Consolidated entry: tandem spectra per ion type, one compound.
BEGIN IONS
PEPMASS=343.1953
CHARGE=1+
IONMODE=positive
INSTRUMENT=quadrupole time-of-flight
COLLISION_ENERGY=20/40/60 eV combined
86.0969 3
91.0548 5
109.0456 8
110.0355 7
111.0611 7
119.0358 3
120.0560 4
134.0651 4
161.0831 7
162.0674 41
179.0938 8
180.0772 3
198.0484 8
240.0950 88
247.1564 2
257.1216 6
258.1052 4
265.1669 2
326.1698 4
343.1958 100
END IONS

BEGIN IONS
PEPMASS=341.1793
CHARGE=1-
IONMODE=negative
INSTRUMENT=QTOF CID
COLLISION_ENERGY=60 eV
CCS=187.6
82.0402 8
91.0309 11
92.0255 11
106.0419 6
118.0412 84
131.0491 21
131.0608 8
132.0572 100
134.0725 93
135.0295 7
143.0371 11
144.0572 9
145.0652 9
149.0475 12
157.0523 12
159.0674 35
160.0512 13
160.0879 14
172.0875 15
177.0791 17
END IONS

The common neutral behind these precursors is 342.1880 from 343.1953 as [M+H]+, 342.1866 from 341.1793 as [M-H]-.
Formula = C16H24F2N4O2
Fragments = from the [M+H]+ precursor, 258.1052 C11H14F2N3O2+, 257.1216 C11H15F2N4O+, 240.0950 C11H12F2N3O+, 198.0484 C8H6F2N3O+, 120.0560 C6H6N3+
Smiles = CCC(C)(CO)NC(=O)c1cnn2c1NC(C1CC1)CC2C(F)F
